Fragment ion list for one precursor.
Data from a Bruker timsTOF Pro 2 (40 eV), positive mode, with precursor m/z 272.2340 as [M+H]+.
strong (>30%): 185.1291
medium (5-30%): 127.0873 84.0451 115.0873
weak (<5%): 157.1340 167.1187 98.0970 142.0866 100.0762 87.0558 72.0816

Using [M+H]+, the arithmetic 272.2340 - 1.0073 gives 271.2267 Da for M.
Only C14H29N3O2 is consistent with the accurate mass at 10 ppm (+2.8 ppm, RDBE 2).
Explained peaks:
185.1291 C9H17N2O2+, loss of C5H13N
167.1187 C9H15N2O+, loss of C5H15NO
157.1340 C8H17N2O+, loss of C6H13NO
127.0873 C6H11N2O+, loss of C8H19NO
115.0873 C5H11N2O+, loss of C9H19NO
98.0970 C6H12N+, loss of C8H18N2O2
84.0451 C4H6NO+, loss of C10H24N2O
Pieces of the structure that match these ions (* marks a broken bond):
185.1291 *CCNC(=O)N1CC(C)OC(C)C1
157.1340 *C(=O)NCCN(CC)C(C)C
127.0873 *C(=O)NCCN(*)C(C)C
115.0873 *C(=O)NCCN(*)CC
These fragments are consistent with N-{2-[ethyl(propan-2-yl)amino]ethyl}-2,6-dimethylmorpholine-4-carboxamide, C14H29N3O2 (CCN(CCNC(=O)N1CC(C)OC(C)C1)C(C)C).
